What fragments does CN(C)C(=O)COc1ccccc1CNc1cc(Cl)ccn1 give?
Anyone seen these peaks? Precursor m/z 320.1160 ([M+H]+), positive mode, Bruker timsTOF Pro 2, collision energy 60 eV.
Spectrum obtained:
BIG PEAKS (30-100%)	91.055
MID-SIZE PEAKS (5-30%)	121.066, 93.071, 86.061
SMALL PEAKS (0-5%)	148.076, 77.040
